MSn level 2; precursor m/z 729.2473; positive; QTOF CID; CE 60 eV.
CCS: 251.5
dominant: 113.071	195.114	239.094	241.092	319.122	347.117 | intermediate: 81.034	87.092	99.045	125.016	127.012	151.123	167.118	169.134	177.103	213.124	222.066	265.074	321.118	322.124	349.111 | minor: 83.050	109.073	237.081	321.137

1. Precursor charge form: [2M+H]+
2. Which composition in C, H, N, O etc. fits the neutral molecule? C18H21ClN2O4
3. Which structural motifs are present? carboxylic acid, amide, benzene ring, piperazine, aryl chloride
4. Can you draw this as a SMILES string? O=C(Cc1cccc(Cl)c1)N1CCN(C(=O)C2(C(=O)O)CCC2)CC1
5. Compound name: 1-{4-[2-(3-chlorophenyl)acetyl]piperazine-1-carbonyl}cyclobutane-1-carboxylic acid
